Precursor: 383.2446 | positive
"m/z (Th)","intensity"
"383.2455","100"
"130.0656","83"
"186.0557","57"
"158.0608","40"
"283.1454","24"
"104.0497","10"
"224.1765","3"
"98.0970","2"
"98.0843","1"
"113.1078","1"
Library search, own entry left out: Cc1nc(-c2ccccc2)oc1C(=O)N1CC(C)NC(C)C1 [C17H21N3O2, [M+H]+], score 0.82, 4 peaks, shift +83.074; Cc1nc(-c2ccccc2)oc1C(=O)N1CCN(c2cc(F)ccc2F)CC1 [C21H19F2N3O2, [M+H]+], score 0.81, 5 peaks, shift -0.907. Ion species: [M+H]+. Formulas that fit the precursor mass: C14H32ClFN8O (+0.4 ppm), C22H30N4O2 (+1.2 ppm), C10H27F5N10 (+8.6 ppm), C19H31F5N2 (-8.9 ppm); 42 CHNOPSFCl formulas within 10 ppm. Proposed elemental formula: C22H30N4O2. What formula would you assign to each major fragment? 283.1454 C17H19N2O2+; 186.0557 C11H8NO2+; 158.0608 C10H8NO+; 130.0656 C9H8N+; 104.0497 C7H6N+. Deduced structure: Cc1nc(-c2ccccc2)oc1C(=O)N1CCC(CN2CCN(C)CC2)CC1. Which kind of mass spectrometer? Bruker timsTOF Pro 2. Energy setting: 20/40/60 eV combined. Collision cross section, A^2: 191.3.
